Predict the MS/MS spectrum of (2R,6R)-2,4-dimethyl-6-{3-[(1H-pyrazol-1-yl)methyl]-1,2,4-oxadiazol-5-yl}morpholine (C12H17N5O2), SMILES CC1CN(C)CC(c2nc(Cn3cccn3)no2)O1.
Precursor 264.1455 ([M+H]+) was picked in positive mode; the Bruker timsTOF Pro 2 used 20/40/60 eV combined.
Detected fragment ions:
intense (30-100%) at m/z 114.092 [C6H12NO+],123.067 [C5H7N4+],264.146 [C12H18N5O2+].
moderate (5-30%) at m/z 81.045 [C4H5N2+],86.097 [C5H12N+],96.056 [C4H6N3+],100.076 [C5H10NO+],135.067 [C6H7N4+],142.087,149.047 [C6H5N4O+].
faint (0-5%) at m/z 168.114 [C8H14N3O+],169.097 [C8H13N2O2+].
